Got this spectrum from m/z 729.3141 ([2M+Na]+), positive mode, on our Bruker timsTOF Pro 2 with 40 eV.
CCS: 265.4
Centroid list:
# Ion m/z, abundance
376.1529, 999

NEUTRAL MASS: 353.1627
FORMULA: C21H23NO4
PRECURSOR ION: C42H46N2NaO8+
FRAGMENTS: 376.1529 C21H23NNaO4+
